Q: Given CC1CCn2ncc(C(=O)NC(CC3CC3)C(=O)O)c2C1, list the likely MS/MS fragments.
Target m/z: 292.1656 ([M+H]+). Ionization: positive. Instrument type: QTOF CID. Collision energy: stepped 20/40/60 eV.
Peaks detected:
high (above 30% of base peak): 163.087 [C9H11N2O+] 292.166 [C15H22N3O3+] | mid (5-30%): 81.046 [C4H5N2+] 121.040 [C6H5N2O+] 135.092 [C8H11N2+] 137.108 [C8H13N2+] 246.161 [C14H20N3O+] | low (below 5%): 80.051 [C5H6N+] 95.061 [C5H7N2+] 96.081 [C6H10N+] 136.099 [C8H12N2+] 190.098 [C10H12N3O+]
